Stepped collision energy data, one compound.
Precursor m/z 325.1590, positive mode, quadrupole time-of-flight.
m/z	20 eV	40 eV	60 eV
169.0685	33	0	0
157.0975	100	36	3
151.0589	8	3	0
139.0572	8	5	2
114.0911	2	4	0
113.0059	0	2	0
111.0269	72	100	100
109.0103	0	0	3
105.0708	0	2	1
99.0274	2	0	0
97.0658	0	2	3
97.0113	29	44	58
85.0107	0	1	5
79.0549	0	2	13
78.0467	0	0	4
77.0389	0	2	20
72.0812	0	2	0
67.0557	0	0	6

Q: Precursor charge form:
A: [M+H]+
Q: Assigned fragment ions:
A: 169.0685 C9H13OS+; 157.0975 C7H13N2O2+; 97.0113 C5H5S+; 79.0549 C6H7+; 77.0389 C6H5+
Q: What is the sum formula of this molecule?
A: C16H24N2O3S
Q: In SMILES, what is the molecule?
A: CC(C)(CO)C(NC(=O)NC1CC2CCC1O2)c1cccs1
